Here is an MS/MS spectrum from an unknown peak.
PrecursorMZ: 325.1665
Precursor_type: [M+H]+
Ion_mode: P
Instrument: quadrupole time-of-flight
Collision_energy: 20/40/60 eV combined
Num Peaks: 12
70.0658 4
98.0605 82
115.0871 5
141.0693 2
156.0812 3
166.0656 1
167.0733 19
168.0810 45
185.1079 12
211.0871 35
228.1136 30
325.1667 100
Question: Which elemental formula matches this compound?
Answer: C18H20N4O2
Question: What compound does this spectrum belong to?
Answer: 3-[(3S)-1-methyl-5-oxopyrrolidin-3-yl]-1-{[3-(pyridin-3-yl)phenyl]methyl}urea
Question: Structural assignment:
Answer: CN1CC(NC(=O)NCc2cccc(-c3cccnc3)c2)CC1=O
